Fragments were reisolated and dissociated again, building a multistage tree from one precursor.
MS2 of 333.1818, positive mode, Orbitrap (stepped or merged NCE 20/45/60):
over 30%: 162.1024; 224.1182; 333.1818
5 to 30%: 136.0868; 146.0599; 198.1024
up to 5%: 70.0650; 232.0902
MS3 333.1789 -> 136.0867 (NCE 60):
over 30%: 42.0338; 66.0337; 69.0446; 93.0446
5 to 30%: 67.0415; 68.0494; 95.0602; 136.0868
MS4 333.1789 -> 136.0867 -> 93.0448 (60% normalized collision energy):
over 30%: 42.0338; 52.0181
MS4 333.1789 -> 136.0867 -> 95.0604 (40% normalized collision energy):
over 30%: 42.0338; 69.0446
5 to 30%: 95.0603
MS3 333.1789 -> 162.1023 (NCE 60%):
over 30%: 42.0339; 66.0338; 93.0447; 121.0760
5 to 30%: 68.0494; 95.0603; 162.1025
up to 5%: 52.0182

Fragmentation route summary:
C19H21N6+ -(C12H11N3)-> C7H10N3+ -(C2H5N)-> C5H5N2+
C19H21N6+ -(C12H11N3)-> C7H10N3+ -(C2H3N)-> C5H7N2+
C19H21N6+ -(C10H9N3)-> C9H12N3+
adduct: [M+H]+
formula: C19H20N6
smiles: Cc1nccc(N2CCN(c3cc(-c4ccccc4)ncn3)CC2)n1
